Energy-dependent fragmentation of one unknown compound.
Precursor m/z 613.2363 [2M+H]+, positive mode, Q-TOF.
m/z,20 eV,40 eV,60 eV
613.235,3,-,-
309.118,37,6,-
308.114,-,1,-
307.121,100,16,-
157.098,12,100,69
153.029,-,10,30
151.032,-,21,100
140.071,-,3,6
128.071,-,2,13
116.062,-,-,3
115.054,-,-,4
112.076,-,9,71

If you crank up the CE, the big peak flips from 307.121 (C16H20ClN2O2+) to 151.032 (C9H8Cl+).
{"formula": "C16H19ClN2O2", "smiles": "CC1(C(=O)NC2CCc3c(Cl)cccc32)CCC(=O)NC1"}
